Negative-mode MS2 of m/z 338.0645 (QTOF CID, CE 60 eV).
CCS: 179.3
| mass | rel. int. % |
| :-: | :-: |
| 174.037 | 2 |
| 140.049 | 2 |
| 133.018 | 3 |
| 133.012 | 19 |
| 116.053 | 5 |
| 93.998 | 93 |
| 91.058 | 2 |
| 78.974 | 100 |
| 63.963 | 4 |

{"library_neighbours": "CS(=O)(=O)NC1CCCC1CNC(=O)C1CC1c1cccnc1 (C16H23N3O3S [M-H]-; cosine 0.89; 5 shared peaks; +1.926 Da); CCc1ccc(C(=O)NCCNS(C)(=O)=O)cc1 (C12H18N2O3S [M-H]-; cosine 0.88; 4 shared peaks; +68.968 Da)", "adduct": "[M-H]-", "candidate_formulas": "C22H13NOS (0.0 ppm), C14H17N3O3S2 (+1.9 ppm), C11H19ClN3O5P (-9.8 ppm); 93 CHNOPSFCl formulas within 10 ppm", "formula": "C14H17N3O3S2", "precursor_ion": "C14H16N3O3S2-", "groups": "amide, sulfonamide, benzene ring, thiazole", "smiles": "CS(=O)(=O)NCCNC(=O)c1csc(Cc2ccccc2)n1", "name": "2-benzyl-N-(2-methanesulfonamidoethyl)-1,3-thiazole-4-carboxamide"}
